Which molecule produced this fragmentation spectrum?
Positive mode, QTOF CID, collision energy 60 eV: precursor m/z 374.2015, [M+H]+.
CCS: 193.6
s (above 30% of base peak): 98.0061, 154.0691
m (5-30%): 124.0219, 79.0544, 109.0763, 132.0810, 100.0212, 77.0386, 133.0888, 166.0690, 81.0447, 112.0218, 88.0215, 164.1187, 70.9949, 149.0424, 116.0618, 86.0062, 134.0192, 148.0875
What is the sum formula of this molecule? C19H27N5OS
Deduced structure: N1C(=O)CCC(NCc2cnc(C3CCCC3)s2)C1c1cnn(CC)c1
